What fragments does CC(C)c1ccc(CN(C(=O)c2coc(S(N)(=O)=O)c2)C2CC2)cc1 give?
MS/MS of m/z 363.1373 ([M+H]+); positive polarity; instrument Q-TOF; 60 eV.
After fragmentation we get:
LARGE, >30%: 105.0704,117.0703,118.0780,133.1019
MEDIUM, 5-30%: 77.0386,79.0543,91.0548,93.0705,103.0545,115.0546,131.0862
SMALL, <5%: 173.9864
Ion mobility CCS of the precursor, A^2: 192.4
